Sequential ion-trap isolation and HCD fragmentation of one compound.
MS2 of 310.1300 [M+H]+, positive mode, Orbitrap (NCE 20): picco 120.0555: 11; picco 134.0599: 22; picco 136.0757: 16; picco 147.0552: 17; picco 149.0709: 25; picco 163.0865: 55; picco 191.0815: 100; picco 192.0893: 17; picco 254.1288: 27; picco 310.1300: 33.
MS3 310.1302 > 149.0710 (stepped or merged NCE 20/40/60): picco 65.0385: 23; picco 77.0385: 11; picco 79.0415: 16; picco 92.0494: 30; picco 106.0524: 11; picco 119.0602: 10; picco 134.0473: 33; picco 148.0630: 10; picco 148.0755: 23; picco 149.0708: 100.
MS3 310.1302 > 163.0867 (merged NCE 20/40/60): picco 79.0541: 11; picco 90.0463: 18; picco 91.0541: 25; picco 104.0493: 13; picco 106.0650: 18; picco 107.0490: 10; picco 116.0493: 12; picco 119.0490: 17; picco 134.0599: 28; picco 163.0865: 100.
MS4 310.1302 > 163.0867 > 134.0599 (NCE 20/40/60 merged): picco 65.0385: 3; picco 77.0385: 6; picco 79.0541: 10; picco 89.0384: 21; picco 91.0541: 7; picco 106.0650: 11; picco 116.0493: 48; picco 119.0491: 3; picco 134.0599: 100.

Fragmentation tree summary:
C16H16N5O2+ -(C8H7N3O)-> C8H9N2O+
C16H16N5O2+ -(C7H5N3O)-> C9H11N2O+ -(CH3N)-> C8H8NO+
FORMULA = C16H15N5O2
SMILES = COc1ccccc1C=NNC(=O)Cn1nc2ccccc2n1
NAME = 2-(2H-benzotriazol-2-yl)-N'-[(E)-(2-methoxyphenyl)methylidene]acetohydrazide
